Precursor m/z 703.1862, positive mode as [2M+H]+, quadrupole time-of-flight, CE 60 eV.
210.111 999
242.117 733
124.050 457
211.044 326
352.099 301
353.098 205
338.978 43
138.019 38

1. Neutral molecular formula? C15H17N3O5S
2. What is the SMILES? n1(C)ncc(NS(=O)(=O)c2ccc3c(c2)CC(C)(C)O3)c1C(=O)O
